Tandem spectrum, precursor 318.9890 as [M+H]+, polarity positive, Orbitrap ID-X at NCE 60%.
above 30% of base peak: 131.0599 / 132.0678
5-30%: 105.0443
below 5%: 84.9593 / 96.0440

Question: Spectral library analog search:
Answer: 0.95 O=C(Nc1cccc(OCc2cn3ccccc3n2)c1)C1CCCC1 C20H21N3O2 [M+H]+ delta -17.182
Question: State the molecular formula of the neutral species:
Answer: C14H11BrN2S
Question: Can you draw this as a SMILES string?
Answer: c1cc(Br)ccc1SCc1cn2ccccc2n1
Question: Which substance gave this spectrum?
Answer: 4-bromophenyl imidazo[1,2-a]pyridin-2-ylmethyl sulfide
